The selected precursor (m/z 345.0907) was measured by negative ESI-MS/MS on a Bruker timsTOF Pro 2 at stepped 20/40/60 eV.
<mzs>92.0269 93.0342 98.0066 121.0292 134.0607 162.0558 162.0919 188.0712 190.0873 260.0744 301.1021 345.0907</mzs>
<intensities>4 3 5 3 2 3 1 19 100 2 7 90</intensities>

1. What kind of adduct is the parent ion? [M-H]-
2. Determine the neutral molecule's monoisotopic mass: 346.0987
3. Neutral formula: C17H18N2O4S
4. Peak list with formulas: 301.1021 C16H17N2O2S-, 190.0873 C11H12NO2-, 188.0712 C11H10NO2-
5. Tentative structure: Cc1nc(COc2cccc(C(=O)N3CCCC3C(=O)O)c2)cs1
